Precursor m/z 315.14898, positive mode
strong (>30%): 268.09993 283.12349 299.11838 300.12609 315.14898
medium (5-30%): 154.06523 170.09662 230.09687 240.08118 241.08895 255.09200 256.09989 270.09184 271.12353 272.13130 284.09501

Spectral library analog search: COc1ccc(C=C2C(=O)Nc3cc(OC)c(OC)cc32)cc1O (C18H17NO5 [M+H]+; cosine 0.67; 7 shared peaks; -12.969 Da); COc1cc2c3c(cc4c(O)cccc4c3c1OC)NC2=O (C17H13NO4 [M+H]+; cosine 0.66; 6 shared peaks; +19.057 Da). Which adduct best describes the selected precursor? [M+H]+. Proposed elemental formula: C21H18N2O. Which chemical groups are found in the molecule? lactam; aniline nitrogen; benzene ring. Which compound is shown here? MAZ51. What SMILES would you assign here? CN(C)c1ccc(C=C2C(=O)Nc3ccccc32)c2ccccc12. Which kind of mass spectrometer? Orbitrap ID-X, MSn scans merged into one pseudo-MS2. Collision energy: stepped or merged NCE 20/40/45/60.
